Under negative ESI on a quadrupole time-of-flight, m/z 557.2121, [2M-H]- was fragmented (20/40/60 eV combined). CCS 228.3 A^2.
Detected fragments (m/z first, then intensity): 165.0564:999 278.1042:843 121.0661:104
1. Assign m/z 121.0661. C8H9O-
2. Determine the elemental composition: C14H17NO5
3. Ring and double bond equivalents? 7
4. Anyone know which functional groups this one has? carboxylic acid; amide; methoxy; benzene ring; morpholine
5. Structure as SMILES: COCc1ccc(C(=O)N2CCOCC2C(=O)O)cc1
